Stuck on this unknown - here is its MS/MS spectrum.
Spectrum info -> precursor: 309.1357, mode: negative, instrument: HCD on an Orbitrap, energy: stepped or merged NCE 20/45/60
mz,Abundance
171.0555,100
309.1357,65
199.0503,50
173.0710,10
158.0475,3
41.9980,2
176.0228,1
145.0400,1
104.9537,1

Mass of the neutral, [M-H]- basis: 309.1357 + 1.0073 = 310.1430 Da
Candidate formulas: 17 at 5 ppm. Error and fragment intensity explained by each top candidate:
C17H18N4O2 0.0 ppm, 98%
C8H20FN8O2P -0.4 ppm, 98%
C9H20ClFN8O -0.9 ppm, 98%
C14H19FN4O3 -3.7 ppm, 69%
C10H15FN10O +5.0 ppm, 69%
Tie-break: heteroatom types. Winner C17H18N4O2 (0.0 ppm, RDBE 11); runner-up C8H20FN8O2P needs more element kinds.
Candidate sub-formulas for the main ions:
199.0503 C11H7N2O2-, loss of C6H10N2
173.0710 C10H9N2O-, loss of C7H8N2O
171.0555 C10H7N2O-, loss of C7H10N2O
158.0475 C9H6N2O-, loss of C8H11N2O
All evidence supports C17H18N4O2 with the connectivity Cn1cccc1CNC(=O)CCc1nc(=O)c2ccccc2[nH]1.
